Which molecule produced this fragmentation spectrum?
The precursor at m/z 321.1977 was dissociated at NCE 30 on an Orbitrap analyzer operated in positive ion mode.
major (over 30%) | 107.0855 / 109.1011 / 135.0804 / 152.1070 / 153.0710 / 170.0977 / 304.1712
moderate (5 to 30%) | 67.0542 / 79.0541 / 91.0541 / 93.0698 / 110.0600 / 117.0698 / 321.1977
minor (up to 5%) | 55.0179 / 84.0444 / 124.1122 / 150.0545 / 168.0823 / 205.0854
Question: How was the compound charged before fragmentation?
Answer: [M+H]+
Question: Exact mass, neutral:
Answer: 320.1900
Question: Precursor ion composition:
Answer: C18H26FN2O2+
Question: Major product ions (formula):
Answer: 170.0977 C9H13FNO+; 153.0710 C9H10FO+; 135.0804 C9H11O+
Question: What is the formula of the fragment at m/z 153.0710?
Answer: C9H10FO+
Question: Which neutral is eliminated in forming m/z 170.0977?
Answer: C9H13NO
Question: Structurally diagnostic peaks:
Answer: 91.0541 = benzyl/tropylium
Question: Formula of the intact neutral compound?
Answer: C18H25FN2O2
Question: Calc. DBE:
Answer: 7
Question: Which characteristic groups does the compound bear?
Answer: amide; methoxy; primary amine; benzene ring; aryl fluoride
Question: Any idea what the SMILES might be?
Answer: COc1ccc(F)cc1CCNC(=O)C1CC12CCC(N)CC2
